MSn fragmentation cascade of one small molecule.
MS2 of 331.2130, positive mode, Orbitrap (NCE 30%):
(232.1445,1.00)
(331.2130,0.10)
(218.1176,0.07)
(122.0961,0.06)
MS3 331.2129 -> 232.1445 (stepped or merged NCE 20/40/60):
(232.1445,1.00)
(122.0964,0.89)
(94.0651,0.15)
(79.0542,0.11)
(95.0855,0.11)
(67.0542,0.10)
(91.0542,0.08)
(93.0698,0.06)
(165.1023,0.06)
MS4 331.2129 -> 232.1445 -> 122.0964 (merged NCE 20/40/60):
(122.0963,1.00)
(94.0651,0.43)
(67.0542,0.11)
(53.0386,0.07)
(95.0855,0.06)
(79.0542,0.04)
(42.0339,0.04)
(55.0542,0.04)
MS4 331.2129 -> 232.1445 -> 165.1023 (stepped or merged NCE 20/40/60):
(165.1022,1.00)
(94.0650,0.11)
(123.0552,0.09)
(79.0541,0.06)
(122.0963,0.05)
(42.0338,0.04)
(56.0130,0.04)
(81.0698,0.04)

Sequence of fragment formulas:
C18H27N4O2+ -(C5H9NO)-> C13H18N3O+ -(C5H6N2O)-> C8H12N+
C18H27N4O2+ -(C5H9NO)-> C13H18N3O+ -(C4H5N)-> C9H13N2O+
Which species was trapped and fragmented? [M+H]+
Neutral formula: C18H26N4O2
Predicted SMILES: O=C(CN1CC2CCCC2(c2nnc(C3CC3)o2)C1)NCC1CC1
